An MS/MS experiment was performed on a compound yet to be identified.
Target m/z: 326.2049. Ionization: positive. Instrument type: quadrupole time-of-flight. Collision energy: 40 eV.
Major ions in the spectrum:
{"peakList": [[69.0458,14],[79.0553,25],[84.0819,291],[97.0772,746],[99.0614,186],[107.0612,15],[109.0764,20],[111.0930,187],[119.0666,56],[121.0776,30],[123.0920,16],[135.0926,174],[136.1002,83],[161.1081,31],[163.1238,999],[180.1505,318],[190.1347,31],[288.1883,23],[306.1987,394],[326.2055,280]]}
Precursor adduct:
[M+H]+
Formula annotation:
C17H25F2N3O
What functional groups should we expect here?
amide, piperidine, imidazole
Candidate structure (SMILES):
CCn1ccnc1C1CCCCN1C(=O)C1CCCC(F)(F)C1
